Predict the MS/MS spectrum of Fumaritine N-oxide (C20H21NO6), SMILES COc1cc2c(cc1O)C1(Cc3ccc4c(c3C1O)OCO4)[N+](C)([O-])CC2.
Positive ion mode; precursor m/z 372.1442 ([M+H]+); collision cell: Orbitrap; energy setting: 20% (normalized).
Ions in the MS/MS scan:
ABUNDANT (over 30%): 354.134 372.145
LESS ABUNDANT (5 to 30%): 277.086 295.097 307.097 311.092 321.100 325.107 336.123 337.131
LOW ABUNDANCE (up to 5%): 137.060 269.081 283.097 306.113 309.113
